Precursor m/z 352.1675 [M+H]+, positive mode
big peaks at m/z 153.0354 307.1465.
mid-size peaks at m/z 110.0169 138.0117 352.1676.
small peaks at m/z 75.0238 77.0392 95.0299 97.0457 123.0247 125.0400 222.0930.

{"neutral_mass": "351.1594", "formula": "C17H22FN3O4", "fragments": "307.1465 C16H20FN2O3+; 153.0354 C8H6FO2+; 95.0299 C6H4F+", "smiles": "COc1cccc(F)c1C(=O)N1CCN(C2(C(N)=O)CCOC2)CC1", "name": "3-[4-(2-fluoro-6-methoxybenzoyl)piperazin-1-yl]oxolane-3-carboxamide", "instrument": "Bruker timsTOF Pro 2", "collision_energy": "20/40/60 eV combined", "ccs": "182.2"}
